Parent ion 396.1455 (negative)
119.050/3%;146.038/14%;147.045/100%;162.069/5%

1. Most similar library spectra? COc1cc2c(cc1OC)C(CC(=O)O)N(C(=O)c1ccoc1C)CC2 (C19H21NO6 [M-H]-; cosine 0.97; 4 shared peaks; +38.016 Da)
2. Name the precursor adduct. [M-H]-
3. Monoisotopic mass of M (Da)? 397.1525
4. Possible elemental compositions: C22H23NO6 (+0.6 ppm), C23H19N5O2 (-2.8 ppm), C12H27N7O4S2 (-9.6 ppm); 106 CHNOPSFCl formulas within 10 ppm
5. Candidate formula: C22H23NO6
6. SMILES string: COc1cc2c(cc1OC)C(CC(=O)O)N(C(=O)c1ccc3c(c1)CCO3)CC2
7. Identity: 2-[2-(2,3-dihydro-1-benzofuran-5-carbonyl)-6,7-dimethoxy-1,2,3,4-tetrahydroisoquinolin-1-yl]acetic acid
8. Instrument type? Bruker timsTOF Pro 2
9. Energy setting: 60 eV
10. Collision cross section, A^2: 197.4
